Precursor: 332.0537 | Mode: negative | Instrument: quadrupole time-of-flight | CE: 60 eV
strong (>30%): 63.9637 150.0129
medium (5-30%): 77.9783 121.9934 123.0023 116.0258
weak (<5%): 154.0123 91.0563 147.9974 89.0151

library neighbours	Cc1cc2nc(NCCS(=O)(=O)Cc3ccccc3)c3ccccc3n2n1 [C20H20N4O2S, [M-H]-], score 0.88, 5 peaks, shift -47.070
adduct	[M-H]-
neutral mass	333.0606
formula	C15H15N3O2S2
precursor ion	C15H14N3O2S2-
fragments	150.0129 C6H4N3S-; 147.9974 C6H2N3S-; 91.0563 C7H7-; 77.9783 CH2O2S-; 63.9637 O2S-
smiles	O=S(=O)(CCNc1ncnc2sccc12)Cc1ccccc1
